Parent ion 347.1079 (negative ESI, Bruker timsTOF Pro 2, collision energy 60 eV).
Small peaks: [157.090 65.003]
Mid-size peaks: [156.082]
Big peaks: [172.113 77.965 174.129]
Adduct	[M-H]-
Neutral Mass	348.1144
Formula	C17H20N2O4S
Rdbe	9
Smiles	CC(C)(C)c1ccc2c(c1)CCN2C(=O)c1coc(S(N)(=O)=O)c1
